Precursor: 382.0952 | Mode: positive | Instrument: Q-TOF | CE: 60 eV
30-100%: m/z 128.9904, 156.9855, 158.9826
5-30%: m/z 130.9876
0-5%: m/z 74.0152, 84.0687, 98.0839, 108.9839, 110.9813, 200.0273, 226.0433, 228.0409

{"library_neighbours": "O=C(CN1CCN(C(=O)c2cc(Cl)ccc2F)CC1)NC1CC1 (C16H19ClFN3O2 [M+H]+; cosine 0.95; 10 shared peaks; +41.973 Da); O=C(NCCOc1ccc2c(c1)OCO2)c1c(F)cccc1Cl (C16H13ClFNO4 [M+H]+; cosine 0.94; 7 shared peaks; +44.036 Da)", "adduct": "[M+H]+", "candidate_formulas": "C15H16ClF4N3O2 (+3.2 ppm), C19H21Cl2NO3 (-5.1 ppm), C10H17Cl2F4N7 (+5.4 ppm); 146 CHNOPSFCl formulas within 10 ppm", "formula": "C15H16ClF4N3O2", "fragments": "226.0433 C11H10ClFNO+; 156.9855 C7H3ClFO+; 128.9904 C6H3ClF+; 108.9839 C6H2Cl+", "groups": "amide; tertiary amine; benzene ring; piperazine; trifluoromethyl; aryl fluoride; aryl chloride", "smiles": "c1(F)ccc(Cl)cc1C(=O)N1CCN(CC(=O)NCC(F)(F)F)CC1"}
